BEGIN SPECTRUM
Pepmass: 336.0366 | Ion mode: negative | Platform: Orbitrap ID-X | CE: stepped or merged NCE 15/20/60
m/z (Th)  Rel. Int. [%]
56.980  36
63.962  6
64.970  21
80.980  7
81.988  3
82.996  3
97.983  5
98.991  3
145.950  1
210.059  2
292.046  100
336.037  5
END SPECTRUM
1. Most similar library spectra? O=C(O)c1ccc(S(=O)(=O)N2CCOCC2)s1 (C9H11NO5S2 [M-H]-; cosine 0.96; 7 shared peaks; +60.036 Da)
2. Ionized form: [M-H]-
3. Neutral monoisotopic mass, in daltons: 337.0442
4. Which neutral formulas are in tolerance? C15H15NO4S2 (-1.1 ppm), C15H7N5O5 (-2.5 ppm), C8H12F4N3O5P (-3.5 ppm), C9H21Cl2N3O2S2 (-4.0 ppm), C7H14ClF2N5O4S (+4.7 ppm); 48 CHNOPSFCl formulas within 5 ppm
5. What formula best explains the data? C15H15NO4S2
6. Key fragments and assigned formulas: 292.046 C14H14NO2S2-; 80.980 C4HS-; 64.970 HO2S-
7. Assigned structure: O=C(O)c1ccc(S(=O)(=O)N2CCCC2c2ccccc2)s1
